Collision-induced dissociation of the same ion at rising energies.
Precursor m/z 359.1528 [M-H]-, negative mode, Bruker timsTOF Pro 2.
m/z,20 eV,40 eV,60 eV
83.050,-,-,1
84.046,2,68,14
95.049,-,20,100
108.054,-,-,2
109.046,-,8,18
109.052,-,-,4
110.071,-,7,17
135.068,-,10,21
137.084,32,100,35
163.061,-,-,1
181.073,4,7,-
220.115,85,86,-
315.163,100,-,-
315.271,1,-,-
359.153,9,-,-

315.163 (C17H20FN4O-) is most intense at low collision energy but is overtaken by 95.049 (C6H7O-) at high collision energy.
Formula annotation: C18H21FN4O3. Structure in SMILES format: Cc1nnc2n1CC(C(=O)O)N(C(=O)CC(C)Cc1cccc(F)c1)C2.
